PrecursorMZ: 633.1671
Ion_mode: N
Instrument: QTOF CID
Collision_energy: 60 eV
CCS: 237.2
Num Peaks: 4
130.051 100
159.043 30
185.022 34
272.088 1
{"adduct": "[2M-H]-", "formula": "C14H14F3NO4", "fragments": "185.022 C9H4F3O-; 159.043 C8H6F3-; 130.051 C5H8NO3-", "smiles": "O=C(O)C1COCCN1C(=O)Cc1ccc(C(F)(F)F)cc1", "name": "4-{2-[4-(trifluoromethyl)phenyl]acetyl}morpholine-3-carboxylic acid"}
